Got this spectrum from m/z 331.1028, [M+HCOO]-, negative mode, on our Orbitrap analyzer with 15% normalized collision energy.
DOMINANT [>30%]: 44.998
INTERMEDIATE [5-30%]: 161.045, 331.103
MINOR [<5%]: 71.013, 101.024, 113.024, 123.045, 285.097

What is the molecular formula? C13H18O7. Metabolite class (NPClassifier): Shikimates and Phenylpropanoids; Phenylpropanoids (C6-C3); Cinnamic acids and derivatives. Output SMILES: COc1ccc(OC2OC(CO)C(O)C(O)C2O)cc1. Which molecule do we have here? Methylarbutin.
